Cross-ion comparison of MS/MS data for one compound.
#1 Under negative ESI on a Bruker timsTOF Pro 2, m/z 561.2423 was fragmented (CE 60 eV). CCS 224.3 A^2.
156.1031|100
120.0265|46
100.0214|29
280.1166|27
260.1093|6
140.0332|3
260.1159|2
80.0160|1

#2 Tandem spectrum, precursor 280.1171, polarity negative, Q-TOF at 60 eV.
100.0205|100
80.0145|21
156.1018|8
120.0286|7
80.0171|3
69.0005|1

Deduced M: 281.1248 from 561.2423 as [2M-H]-; 281.1244 from 280.1171 as [M-H]-.
{"formula": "C12H18F3NO3", "fragments": "from the [M-H]- precursor, 156.1018 C8H14NO2-, 120.0286 C4H4F2NO-, 100.0205 C4H3FNO-, 80.0145 C4H2NO-", "smiles": "O=C(O)CC1(NC(=O)CCC(F)(F)F)CCCCC1"}
